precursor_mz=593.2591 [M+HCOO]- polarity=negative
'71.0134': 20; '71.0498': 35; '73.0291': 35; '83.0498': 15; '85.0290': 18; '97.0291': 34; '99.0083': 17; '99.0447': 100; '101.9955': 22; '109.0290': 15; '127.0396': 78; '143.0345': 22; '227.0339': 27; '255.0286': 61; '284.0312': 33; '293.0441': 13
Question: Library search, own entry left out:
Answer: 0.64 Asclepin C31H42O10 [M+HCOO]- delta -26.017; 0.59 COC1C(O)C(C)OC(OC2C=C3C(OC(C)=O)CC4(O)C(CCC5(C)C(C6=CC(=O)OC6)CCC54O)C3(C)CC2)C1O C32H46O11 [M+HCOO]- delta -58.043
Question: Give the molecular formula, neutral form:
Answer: C29H40O10
Question: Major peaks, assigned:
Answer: 127.0396 C6H7O3-, 99.0447 C5H7O2-, 97.0291 C5H5O2-, 73.0291 C3H5O2-, 71.0498 C4H7O-
Question: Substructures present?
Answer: lactone; aldehyde; alcohol; steroid-type tetracycle
Question: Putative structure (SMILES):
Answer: CC1CC(O)C2(O)OC3CC4(C=O)C(CCC5C4CCC4(C)C(O)(C6=CC(=O)OC6)CCC54O)CC3OC2O1
Question: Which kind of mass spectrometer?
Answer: Orbitrap ID-X
Question: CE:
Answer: NCE 60%
